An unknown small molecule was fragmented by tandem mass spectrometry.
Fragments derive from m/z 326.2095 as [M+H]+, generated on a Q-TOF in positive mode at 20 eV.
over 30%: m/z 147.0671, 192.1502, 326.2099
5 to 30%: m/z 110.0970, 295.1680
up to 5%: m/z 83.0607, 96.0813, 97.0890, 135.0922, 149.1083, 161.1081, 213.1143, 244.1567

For [M+H]+ the neutral molecule weighs 326.2095 - 1.0073 = 325.2022.
Within 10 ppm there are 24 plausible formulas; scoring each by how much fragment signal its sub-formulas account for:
C14H24FN7O -1.3 ppm, 93%
C17H23N7 +2.2 ppm, 100%
C16H28ClN5 -3.4 ppm, 49%
C16H27N3O4 +6.4 ppm, 49%
C14H27N7S -8.1 ppm, 93%
C17H23N7 is favoured by the fragmentation data (+2.2 ppm; RDBE 10).
Going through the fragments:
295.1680 C16H19N6+, loss of methylamine (CH5N)
244.1567 C13H18N5+, loss of C4H6N2
192.1502 C11H18N3+, loss of C6H6N4
147.0671 C7H7N4+, loss of C10H17N3
135.0922 C8H11N2+, loss of C9H13N5
110.0970 C7H12N+, loss of C10H12N6
Structure: N#Cc1cnc(N(C)CC2CCCN(C)C2c2ccnn2C)cn1 (C17H23N7).
